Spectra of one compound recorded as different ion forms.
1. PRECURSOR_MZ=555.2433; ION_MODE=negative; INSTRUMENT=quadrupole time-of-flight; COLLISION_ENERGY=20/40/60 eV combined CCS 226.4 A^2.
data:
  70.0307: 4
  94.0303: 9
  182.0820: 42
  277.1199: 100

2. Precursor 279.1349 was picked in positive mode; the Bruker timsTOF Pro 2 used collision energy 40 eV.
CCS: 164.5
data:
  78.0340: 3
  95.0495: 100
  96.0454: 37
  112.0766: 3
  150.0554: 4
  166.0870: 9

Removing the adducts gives 278.1253 from 555.2433 as [2M-H]-; 278.1276 from 279.1349 as [M+H]+.
{"formula": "C14H18N2O4", "fragments": "from the [M+H]+ precursor, 166.0870 C9H12NO2+; 150.0554 C8H8NO2+; 112.0766 C6H10NO+; 96.0454 C5H6NO+; 95.0495 C6H7O+", "smiles": "O=C(CCn1ccccc1=O)NC1CCCC1C(=O)O"}
